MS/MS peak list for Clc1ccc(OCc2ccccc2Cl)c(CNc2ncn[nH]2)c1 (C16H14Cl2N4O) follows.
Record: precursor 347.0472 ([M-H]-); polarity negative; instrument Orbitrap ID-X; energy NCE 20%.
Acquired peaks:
69.0340(4);95.0495(2);113.0238(7);139.0393(6);141.0107(2) <C7H6ClO->
186.0539(10) <C9H6N4O->;187.0618(2) <C9H7N4O->;205.0277(100) <C9H6ClN4->;207.0435(25) <C9H8ClN4->;221.0227(15) <C9H6ClN4O->
347.0469(8) <C16H13Cl2N4O->
